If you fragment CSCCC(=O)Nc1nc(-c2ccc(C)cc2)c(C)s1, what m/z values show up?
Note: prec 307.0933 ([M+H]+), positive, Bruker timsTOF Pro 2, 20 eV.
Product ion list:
low (up to 5%): 75.0267; 217.0798 | mid (5 to 30%): 207.0777; 259.0903 | high (over 30%): 205.0803; 307.0942
Collision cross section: 174.7
